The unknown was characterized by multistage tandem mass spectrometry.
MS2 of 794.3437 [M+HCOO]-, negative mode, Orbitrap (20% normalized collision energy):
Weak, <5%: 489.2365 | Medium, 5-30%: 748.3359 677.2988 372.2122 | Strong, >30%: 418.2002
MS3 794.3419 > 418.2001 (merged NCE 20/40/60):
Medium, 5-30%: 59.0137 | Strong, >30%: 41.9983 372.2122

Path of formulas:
C40H52N5O10S- -(C22H20N2O4)-> C18H32N3O6S-
1. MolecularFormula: C39H51N5O8S
2. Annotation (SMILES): O=C(CCCCC1SCC2NC(=O)NC21)NCCOCCOCCOCCOCCC(=O)NCCC(=O)N1Cc2ccccc2C#Cc2ccccc21
3. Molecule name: DBCO-PEG4-Biotin
